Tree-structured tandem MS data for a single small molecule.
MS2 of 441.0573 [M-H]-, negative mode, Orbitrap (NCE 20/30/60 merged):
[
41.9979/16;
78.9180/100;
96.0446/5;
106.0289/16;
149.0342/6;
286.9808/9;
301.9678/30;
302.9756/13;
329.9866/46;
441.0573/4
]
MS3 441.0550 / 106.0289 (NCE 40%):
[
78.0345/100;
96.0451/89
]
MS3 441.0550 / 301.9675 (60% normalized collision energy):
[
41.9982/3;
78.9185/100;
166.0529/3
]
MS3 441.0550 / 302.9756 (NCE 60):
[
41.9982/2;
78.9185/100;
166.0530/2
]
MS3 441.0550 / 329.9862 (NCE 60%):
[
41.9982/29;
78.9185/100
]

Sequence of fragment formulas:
C20H18BrN4O3-, minus C14H14BrN3O2 gives C6H4NO-
C20H18BrN4O3-, minus C6H9NO gives C14H9BrN3O2-
So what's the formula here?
C20H19BrN4O3
Structure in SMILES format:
O=C(Cn1cc(-c2nc(-c3cccc(Br)c3)no2)ccc1=O)NC1CCCC1
